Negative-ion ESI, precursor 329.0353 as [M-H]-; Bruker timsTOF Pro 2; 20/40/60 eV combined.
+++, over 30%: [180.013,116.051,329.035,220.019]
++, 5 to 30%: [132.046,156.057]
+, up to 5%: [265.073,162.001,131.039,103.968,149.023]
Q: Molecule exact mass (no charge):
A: 330.0423
Q: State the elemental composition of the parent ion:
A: C14H9N4O4S-
Q: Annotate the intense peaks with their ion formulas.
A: 220.019 C9H6N3O2S-, 180.013 C8H6NO2S-, 116.051 C8H6N-
Q: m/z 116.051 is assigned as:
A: C8H6N-
Q: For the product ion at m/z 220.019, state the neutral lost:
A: C5H3NO2
Q: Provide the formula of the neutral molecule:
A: C14H10N4O4S
Q: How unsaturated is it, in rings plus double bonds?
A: 12
Q: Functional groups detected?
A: aniline nitrogen, nitrile, sulfonamide, benzene ring, furan
Q: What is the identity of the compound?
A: 4-cyano-N-[5-(furan-2-yl)-1,3,4-oxadiazol-2-yl]-2-methylbenzene-1-sulfonamide
Q: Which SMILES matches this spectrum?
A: Cc1cc(C#N)ccc1S(=O)(=O)Nc1nnc(-c2ccco2)o1
